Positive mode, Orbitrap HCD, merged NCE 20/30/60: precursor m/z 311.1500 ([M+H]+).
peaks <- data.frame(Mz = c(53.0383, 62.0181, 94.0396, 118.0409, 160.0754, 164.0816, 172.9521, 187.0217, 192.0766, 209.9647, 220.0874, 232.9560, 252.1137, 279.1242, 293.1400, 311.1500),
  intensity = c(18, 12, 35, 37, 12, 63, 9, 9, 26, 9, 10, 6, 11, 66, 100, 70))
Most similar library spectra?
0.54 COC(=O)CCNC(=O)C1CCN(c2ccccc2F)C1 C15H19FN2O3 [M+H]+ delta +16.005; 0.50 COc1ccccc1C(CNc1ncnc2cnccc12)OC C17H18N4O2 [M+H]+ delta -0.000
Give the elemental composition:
C17H18N4O2
Composition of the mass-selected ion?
C17H19N4O2+
What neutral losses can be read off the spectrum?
H2O (water) to 293.1400, CH4O (methanol) to 279.1242
In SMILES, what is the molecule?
CCc1cc(C(=O)Nc2cc(C)ccc2OC)nc2ccnn12
State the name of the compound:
7-ETHYL-N-(2-METHOXY-5-METHYLPHENYL)PYRAZOLO[1,5-A]PYRIMIDINE-5-CARBOXAMIDE
